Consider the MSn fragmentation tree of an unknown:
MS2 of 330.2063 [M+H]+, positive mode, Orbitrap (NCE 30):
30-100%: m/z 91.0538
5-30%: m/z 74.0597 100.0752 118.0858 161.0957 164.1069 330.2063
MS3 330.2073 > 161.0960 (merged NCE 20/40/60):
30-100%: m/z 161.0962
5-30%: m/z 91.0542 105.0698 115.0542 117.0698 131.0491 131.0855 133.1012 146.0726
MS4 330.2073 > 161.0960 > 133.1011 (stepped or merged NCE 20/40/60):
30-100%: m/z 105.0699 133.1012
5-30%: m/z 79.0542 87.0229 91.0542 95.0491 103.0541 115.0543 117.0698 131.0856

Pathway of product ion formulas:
C20H28NO3+ -(C9H15NO2)-> C11H13O+ -(CO)-> C10H13+
- What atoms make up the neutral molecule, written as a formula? C20H27NO3
- SMILES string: Cc1ccc(OCC(O)CN(CCO)Cc2ccccc2)c(C)c1
